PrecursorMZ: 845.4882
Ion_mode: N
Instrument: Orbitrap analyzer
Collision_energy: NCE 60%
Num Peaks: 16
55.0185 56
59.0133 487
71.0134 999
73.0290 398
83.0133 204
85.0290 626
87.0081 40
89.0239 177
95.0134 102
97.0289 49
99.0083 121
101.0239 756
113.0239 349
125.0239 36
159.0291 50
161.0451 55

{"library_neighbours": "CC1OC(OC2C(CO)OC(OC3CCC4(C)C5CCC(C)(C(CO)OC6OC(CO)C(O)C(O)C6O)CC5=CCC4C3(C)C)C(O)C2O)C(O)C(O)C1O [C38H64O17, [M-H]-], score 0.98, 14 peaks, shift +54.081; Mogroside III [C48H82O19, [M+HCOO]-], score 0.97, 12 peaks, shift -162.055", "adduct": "[M+HCOO]-", "formula": "C42H72O14", "precursor_ion": "C43H73O16-", "class": "Steroids and steroid derivatives / Steroidal glycosides", "name": "Mogroside II-A2", "smiles": "CC(CCC(O)C(C)(C)O)C1CCC2(C)C3CC=C4C(CCC(OC5OC(COC6OC(CO)C(O)C(O)C6O)C(O)C(O)C5O)C4(C)C)C3(C)C(O)CC12C"}
